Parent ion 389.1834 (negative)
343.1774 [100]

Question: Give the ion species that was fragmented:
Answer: [M+HCOO]-
Question: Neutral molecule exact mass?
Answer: 344.1848
Question: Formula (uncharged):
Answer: C18H24N4O3
Question: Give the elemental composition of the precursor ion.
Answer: C19H25N4O5-
Question: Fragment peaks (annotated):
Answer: 343.1774 C18H23N4O3-
Question: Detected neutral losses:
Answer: CH2O2 (formic acid from the adduct) to 343.1774
Question: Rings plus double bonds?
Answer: 9
Question: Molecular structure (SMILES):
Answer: CC1(c2cccc(NC(=O)CCC3CCNCC3)c2)NC(=O)NC1=O
Question: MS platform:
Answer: Orbitrap ID-X
Question: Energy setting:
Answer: NCE 15
